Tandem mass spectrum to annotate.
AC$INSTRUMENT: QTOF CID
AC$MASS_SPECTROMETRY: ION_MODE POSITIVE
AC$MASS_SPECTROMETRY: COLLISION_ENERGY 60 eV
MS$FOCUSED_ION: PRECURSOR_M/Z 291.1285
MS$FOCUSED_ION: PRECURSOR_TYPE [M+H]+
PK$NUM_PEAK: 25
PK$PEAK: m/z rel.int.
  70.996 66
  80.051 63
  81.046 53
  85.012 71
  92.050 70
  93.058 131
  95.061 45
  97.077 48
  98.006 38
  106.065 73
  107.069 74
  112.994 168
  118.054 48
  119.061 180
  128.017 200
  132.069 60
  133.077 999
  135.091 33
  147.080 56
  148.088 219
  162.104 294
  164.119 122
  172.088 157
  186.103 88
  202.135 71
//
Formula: C14H18N4OS
Smiles: COc1cc(CN(C)c2cc(C)nc(C3CC3)n2)sn1
